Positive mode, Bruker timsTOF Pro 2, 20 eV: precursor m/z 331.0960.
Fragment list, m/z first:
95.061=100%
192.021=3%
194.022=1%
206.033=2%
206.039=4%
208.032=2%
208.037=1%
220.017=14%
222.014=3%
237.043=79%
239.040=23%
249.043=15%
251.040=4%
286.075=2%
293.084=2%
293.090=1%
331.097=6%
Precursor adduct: [M+H]+
Which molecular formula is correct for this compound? C16H15ClN4O2
Annotated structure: Cc1n[nH]cc1CNC(=O)Cc1coc(-c2ccc(Cl)cc2)n1
